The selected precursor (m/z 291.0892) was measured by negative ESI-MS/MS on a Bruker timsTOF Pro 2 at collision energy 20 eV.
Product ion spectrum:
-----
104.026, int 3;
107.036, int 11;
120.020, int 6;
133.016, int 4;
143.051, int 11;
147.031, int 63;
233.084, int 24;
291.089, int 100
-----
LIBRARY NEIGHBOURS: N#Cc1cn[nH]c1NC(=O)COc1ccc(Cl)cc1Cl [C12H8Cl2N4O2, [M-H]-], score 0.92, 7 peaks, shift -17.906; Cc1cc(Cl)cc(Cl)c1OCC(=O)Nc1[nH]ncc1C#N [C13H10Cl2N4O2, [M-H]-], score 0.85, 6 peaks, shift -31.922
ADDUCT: [M-H]-
FORMULA: C16H12N4O2
GROUPS: amide; nitrile; benzene ring; pyrazole
SMILES: N#Cc1cn[nH]c1NC(=O)COc1ccc2ccccc2c1
